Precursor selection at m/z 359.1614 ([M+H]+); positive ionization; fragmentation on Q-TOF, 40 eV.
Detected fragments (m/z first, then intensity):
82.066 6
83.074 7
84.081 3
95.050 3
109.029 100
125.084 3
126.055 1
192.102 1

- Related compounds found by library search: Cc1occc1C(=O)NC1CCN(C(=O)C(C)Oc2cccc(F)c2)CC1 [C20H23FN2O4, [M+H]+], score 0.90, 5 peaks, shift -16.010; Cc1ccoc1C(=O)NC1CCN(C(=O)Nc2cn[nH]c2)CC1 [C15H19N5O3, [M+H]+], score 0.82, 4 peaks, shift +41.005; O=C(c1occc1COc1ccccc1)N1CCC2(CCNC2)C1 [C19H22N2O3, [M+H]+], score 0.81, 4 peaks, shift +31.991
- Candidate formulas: C15H29F2O3PS (-0.5 ppm), C19H22N2O5 (+3.5 ppm), C13H31N2O3PS2 (+7.7 ppm), C13H27ClN2O7 (+9.6 ppm), C17H22N6OS (-9.7 ppm); 71 CHNOPSFCl formulas within 10 ppm
- Composition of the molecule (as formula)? C19H22N2O5
- SMILES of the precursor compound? Cc1occc1C(=O)NC1CCN(C(=O)COc2ccccc2O)CC1
- Identify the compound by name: N-{1-[2-(2-hydroxyphenoxy)acetyl]piperidin-4-yl}-2-methylfuran-3-carboxamide
